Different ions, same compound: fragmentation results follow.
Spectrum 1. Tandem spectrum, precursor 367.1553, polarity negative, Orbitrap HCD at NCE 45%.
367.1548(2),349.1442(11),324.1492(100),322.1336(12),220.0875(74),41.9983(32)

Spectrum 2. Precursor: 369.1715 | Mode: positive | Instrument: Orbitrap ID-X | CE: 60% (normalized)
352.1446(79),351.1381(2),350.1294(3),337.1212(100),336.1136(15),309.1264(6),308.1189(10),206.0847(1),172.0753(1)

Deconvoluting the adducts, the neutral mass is 368.1626 from 367.1553 as [M-H]-; 368.1642 from 369.1715 as [M+H]+.
Question: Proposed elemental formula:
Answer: C23H20N4O
Question: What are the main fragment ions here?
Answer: from the [M+H]+ precursor, 352.1446 C23H18N3O+, 337.1212 C22H15N3O+, 336.1136 C22H14N3O+, 308.1189 C21H14N3+
Question: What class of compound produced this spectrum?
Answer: Quinolines and derivatives / Quinoline carboxamides
Question: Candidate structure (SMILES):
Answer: c1c(-c2ccncc2)ccc2c(Nc3ccc(C)c(C)c3)c(C(N)=O)cnc12
Question: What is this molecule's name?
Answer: cFMS Receptor Inhibitor II
